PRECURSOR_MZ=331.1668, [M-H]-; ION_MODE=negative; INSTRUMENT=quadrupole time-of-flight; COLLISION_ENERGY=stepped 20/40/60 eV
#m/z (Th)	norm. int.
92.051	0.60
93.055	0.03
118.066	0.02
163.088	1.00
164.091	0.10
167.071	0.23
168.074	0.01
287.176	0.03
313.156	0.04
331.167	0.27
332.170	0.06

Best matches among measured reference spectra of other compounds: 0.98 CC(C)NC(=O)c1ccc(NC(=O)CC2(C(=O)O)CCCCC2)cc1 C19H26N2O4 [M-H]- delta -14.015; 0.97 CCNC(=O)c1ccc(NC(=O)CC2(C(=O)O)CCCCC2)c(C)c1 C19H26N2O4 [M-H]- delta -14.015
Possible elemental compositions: C18H30ClFS (0.0 ppm), C18H24N2O4 (+1.4 ppm), C16H29O5P (-3.6 ppm), C12H26F2N2O6 (-5.5 ppm); 34 CHNOPSFCl formulas within 10 ppm
What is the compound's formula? C18H24N2O4
Interpreted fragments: 167.071 C9H11O3-, 163.088 C9H11N2O-, 92.051 C6H6N-
What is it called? 1-({[4-(ethylcarbamoyl)phenyl]carbamoyl}methyl)cyclohexane-1-carboxylic acid
Best-matching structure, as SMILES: C1CCCCC1(CC(=O)Nc1ccc(C(=O)NCC)cc1)C(=O)O
